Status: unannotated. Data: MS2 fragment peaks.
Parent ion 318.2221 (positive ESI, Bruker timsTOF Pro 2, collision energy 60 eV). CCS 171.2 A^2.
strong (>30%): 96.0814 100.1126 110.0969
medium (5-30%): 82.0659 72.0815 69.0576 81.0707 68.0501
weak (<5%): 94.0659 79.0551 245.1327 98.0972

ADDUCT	[M+H]+
FORMULA	C15H31N3O2S
GROUPS	tertiary amine; sulfonamide; piperidine; pyrrolidine
SMILES	CCN(CC)CCN1CCC(S(=O)(=O)N2CCCC2)CC1
